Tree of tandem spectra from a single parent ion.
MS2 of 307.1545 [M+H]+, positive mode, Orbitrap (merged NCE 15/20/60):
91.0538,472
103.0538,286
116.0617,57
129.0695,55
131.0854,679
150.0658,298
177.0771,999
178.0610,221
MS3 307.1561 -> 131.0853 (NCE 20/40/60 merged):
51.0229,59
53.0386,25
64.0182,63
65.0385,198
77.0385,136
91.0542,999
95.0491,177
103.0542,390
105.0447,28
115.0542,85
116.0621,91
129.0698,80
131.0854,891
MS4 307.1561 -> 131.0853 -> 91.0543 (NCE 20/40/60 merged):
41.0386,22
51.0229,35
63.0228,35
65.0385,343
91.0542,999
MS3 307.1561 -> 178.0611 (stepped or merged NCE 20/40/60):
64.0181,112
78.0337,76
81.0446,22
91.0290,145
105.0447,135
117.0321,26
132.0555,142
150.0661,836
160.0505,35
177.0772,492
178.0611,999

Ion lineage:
C18H19N4O+ -(C8H8N4O)-> C10H11+ -(C3H4)-> C7H7+
- Formula: C18H18N4O
- Structure, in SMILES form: Cn1cnc2c(C(=O)NC3(c4ccccc4)CCC3)ccnc21
